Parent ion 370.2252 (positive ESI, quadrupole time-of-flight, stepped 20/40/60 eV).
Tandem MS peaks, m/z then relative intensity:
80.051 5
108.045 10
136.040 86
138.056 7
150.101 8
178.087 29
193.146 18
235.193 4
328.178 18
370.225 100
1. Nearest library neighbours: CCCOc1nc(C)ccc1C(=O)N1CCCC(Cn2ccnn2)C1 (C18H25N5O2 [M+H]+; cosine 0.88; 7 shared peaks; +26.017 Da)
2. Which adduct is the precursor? [M+H]+
3. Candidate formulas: C17H36FNO2S2 (+2.1 ppm), C12H29ClFN9O (+3.1 ppm), C20H27N5O2 (+3.9 ppm), C12H31N7O4S (+5.7 ppm), C15H28ClN9 (+6.2 ppm); 33 CHNOPSFCl formulas within 10 ppm
4. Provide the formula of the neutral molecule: C20H27N5O2
5. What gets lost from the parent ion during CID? C3H6 (propene) to 328.178
6. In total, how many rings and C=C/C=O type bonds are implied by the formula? 10
7. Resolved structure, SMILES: CCCOc1nc(C)ccc1C(=O)N1CCCN(c2ccc(C)nn2)CC1
